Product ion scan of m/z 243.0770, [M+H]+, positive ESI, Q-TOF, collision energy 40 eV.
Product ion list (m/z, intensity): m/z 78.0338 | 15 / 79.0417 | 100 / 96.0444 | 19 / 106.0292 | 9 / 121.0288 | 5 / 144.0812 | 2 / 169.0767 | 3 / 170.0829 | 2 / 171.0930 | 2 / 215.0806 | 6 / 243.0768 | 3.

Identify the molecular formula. C13H10N2O3
Best-matching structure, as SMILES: O=C(O)c1ccc(NC(=O)c2ccncc2)cc1
Library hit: 4-(pyridine-4-amido)benzoic acid
